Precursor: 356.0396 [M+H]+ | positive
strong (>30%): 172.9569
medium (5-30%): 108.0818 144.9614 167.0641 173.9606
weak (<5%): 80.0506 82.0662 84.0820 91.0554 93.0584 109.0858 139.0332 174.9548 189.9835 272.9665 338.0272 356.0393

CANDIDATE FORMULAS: C9H12F2N5O4PS (+2.1 ppm), C10H11F6NO4S (+2.9 ppm), C15H15Cl2N3OS (+2.9 ppm), C14H15ClN3O2PS (+3.4 ppm), C11H7F2N7O3S (+6.8 ppm); 134 CHNOPSFCl formulas within 10 ppm
FORMULA: C15H15Cl2N3OS
SMILES: O=C(Nc1ncc(C2CCNCC2)s1)c1cc(Cl)ccc1Cl
NAME: 2,5-dichloro-N-[5-(piperidin-4-yl)-1,3-thiazol-2-yl]benzamide
INSTRUMENT: Bruker timsTOF Pro 2
COLLISION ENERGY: 40 eV
CCS: 195.6
